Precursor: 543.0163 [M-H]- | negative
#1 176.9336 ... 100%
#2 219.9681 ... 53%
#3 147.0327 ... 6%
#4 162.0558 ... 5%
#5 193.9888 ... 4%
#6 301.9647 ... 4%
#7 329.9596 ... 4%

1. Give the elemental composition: C23H17Cl2F3N2O4S
2. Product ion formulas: 219.9681 C7HF3NO2S-; 193.9888 C6H3F3NOS-; 176.9336 C6H3Cl2S-; 162.0558 C9H8NO2-
3. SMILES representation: COc1cc2c(cc1OC)CN(C(=O)c1c(Sc3c(Cl)cccc3Cl)cc(C(F)(F)F)[nH]c1=O)C2
4. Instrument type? Orbitrap ID-X
5. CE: 60% (normalized)
